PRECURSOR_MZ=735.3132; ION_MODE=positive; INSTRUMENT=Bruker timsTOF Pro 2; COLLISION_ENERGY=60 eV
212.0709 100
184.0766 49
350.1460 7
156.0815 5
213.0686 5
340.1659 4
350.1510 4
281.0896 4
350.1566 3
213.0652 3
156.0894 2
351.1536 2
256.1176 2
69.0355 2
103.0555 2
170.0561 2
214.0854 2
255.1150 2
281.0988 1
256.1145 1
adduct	[2M+H]+
formula	C20H21N3O4
fragments	212.0709 C13H10NO2+, 184.0766 C12H10NO+, 156.0815 C11H10N+
smiles	CC(C)N1C(=O)CC(NC(=O)c2nc(-c3ccccc3)oc2C2CC2)C1=O
name	5-cyclopropyl-N-[2,5-dioxo-1-(propan-2-yl)pyrrolidin-3-yl]-2-phenyl-1,3-oxazole-4-carboxamide
